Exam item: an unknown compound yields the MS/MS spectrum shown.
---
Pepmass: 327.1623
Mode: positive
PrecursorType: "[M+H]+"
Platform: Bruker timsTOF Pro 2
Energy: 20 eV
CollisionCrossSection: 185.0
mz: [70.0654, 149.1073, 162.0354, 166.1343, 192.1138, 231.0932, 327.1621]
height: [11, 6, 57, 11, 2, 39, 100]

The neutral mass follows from [M+H]+ as 327.1623 - 1.0073 = 326.1550 Da.
Elemental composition C18H19FN4O (+2.3 ppm, RDBE 11), picked from 40 formulas within 10 ppm.
Diagnostic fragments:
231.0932 C13H12FN2O+, loss of C5H8N2
166.1343 C9H16N3+, loss of C9H4FNO
162.0354 C9H5FNO+, loss of C9H15N3
149.1073 C9H13N2+, loss of C9H7FN2O
70.0654 C4H8N+, loss of C14H12FN3O; pyrrolinium (proline/pyrrolidine immonium)
Result: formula C18H19FN4O, SMILES C1(c2cn(C)nc2C)CCCN1C(=O)c1cc2cc(F)ccc2[nH]1
